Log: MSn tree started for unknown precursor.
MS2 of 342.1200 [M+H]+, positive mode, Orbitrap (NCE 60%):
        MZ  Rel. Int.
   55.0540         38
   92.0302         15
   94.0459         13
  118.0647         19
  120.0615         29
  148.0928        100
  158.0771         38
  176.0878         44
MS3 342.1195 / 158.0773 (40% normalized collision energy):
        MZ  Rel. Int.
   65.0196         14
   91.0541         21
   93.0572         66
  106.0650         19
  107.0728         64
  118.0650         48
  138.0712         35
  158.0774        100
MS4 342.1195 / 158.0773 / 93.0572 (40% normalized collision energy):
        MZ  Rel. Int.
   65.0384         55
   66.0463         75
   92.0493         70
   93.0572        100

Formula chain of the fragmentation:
C14H18F2N5OS+, minus C6H8N4OS gives C8H10F2N+, minus C2H3F2 gives C6H7N+
Q: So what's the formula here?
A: C14H17F2N5OS
Q: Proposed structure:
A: O=C(Nc1cn[nH]c1-c1nccs1)C1CCN(CC(F)F)CC1
